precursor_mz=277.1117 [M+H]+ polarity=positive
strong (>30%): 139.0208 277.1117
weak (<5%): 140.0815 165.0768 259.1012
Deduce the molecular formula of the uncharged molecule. C13H16N4OS
Connectivity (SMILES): CCc1ccsc1C(=O)Nc1nnc(C)n1C1CC1
MS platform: Orbitrap ID-X
CE: 20% (normalized)
